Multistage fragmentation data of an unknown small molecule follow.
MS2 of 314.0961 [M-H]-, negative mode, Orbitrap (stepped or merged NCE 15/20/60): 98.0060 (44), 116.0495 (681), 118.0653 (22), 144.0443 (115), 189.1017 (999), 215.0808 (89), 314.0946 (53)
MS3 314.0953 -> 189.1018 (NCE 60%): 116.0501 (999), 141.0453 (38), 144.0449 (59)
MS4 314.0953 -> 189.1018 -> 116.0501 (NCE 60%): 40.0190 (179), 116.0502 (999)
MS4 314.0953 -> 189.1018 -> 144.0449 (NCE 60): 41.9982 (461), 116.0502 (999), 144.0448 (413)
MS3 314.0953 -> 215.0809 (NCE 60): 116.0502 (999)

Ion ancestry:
C16H16N3O2S- -(C4H5NS)-> C12H11N2O2-
formula: C16H17N3O2S
smiles: c1ccsc1NC(=O)N1c2ccccc2CC1C(=O)NCC
